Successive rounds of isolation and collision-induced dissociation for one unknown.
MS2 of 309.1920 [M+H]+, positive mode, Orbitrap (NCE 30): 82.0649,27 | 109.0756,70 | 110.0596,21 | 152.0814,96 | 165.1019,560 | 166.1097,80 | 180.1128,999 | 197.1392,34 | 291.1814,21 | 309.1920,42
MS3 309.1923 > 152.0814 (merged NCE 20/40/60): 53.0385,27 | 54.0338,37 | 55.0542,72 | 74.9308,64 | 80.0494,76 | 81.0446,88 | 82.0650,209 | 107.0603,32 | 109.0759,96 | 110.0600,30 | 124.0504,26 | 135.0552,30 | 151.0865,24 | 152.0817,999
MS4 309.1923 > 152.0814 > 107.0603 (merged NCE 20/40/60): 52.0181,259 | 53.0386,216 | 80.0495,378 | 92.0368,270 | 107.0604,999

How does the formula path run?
C15H25N4O3+ -(C8H15NO2)-> C7H10N3O+ -(CH3NO)-> C6H7N2+
1. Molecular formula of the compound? C15H24N4O3
2. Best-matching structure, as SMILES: CCNC(=O)N1CCCCC1c1nnc(C2CCOCC2)o1
